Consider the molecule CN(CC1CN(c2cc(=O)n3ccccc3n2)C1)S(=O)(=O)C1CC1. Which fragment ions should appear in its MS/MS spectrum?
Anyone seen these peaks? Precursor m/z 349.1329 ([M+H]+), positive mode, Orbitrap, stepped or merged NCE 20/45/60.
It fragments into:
96.0440 / 0.04; 107.0601 / 0.02; 145.0394 / 0.17 <C8H5N2O+>; 148.0424 / 0.04 <C5H10NO2S+>; 172.0868 / 0.11 <C10H10N3+>; 173.0947 / 0.03 <C10H11N3+>; 174.0661 / 0.18 <C9H8N3O+>; 185.0709 / 0.02 <C11H9N2O+>; 186.0660 / 0.18 <C10H8N3O+>; 198.0660 / 0.02 <C11H8N3O+>; 200.0817 / 0.39 <C11H10N3O+>; 201.0894 / 0.06 <C11H11N3O+>; 212.0819 / 0.03 <C12H10N3O+>; 214.0974 / 0.02 <C12H12N3O+>; 349.1325 / 1.00 <C16H21N4O3S+>
